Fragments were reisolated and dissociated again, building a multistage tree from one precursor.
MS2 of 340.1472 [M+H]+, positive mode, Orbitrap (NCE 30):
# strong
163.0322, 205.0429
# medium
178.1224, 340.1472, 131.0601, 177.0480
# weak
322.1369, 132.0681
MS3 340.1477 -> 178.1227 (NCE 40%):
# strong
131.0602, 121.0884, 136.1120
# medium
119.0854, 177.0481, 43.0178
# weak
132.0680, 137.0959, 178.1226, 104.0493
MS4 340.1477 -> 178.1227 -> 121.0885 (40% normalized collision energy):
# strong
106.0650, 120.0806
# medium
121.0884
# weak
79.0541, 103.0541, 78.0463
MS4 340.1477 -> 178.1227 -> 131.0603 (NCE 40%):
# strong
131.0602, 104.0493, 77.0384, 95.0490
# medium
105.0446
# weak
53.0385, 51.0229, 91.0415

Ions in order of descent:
C19H22N3OS+ -(C8H6N2S)-> C11H16NO+ -(C3H5O)-> C8H11N+
FORMULA	C19H21N3OS
SMILES	c12ccccc1nc(CSCC(=O)Nc1c(C)cc(C)cc1C)[nH]2
